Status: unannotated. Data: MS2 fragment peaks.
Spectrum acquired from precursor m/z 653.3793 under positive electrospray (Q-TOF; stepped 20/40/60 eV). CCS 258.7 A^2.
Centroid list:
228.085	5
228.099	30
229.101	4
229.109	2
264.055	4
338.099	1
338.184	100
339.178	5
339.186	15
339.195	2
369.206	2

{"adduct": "[2M+Na]+", "formula": "C18H25N3O2", "smiles": "C(C(=O)Nc1ccc(OCC)cc1)C(C)n1nc(C)c(C)c1C"}
